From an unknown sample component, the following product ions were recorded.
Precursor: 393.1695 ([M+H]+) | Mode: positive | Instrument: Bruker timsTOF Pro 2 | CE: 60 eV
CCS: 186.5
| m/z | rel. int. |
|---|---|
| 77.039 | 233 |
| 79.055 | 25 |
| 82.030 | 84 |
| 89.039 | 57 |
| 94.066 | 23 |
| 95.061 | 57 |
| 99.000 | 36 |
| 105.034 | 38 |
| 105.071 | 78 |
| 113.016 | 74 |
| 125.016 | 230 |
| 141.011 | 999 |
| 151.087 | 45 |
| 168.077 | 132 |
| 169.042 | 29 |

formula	C19H25ClN4O3
smiles	CCOc1c(Cl)cccc1CNC1CCN(c2cc(=O)n(C)c(=O)n2C)C1
